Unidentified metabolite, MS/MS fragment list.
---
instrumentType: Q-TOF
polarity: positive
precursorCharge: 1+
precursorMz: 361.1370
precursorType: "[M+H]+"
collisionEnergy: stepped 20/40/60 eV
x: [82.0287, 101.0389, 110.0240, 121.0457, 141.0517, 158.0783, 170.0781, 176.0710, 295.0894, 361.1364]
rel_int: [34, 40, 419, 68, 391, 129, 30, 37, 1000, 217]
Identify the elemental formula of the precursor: C19H19F2N2O3+. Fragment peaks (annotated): 295.0894 C14H13F2N2O3+; 141.0517 C8H7F2+; 110.0240 C5H4NO2+. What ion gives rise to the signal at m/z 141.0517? C8H7F2+. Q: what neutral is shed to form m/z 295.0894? C5H6. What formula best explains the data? C19H18F2N2O3. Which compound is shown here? N-[2-(2,6-difluorophenyl)ethyl]-2-{3,5-dioxo-4-azatricyclo[5.2.1.0,2,6]dec-8-en-4-yl}acetamide. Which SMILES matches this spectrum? O=C(CN1C(=O)C2C3C=CC(C3)C2C1=O)NCCc1c(F)cccc1F.
